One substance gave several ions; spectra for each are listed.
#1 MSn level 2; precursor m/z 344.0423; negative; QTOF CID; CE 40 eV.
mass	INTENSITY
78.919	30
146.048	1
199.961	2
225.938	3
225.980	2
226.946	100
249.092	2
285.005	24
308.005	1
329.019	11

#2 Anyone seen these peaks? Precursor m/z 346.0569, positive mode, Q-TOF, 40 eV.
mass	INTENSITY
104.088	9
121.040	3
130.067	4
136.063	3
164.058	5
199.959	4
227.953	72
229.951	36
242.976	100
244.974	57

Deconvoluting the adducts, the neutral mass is 345.0496 from 344.0423 as [M-H]-, 345.0496 from 346.0569 as [M+H]+.
Write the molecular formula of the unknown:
C13H17BrFN3O2
Which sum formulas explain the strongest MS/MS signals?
from the [M+H]+ precursor, 242.976 C8H8BrN2O2+, 227.953 C7H5BrN2O2+, 164.058 C8H8N2O2+, 130.067 C6H9FNO+, 104.088 C5H11FN+
Suggested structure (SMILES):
COc1ncc(NC(=O)N2CCC(CF)C2)c(C)c1Br
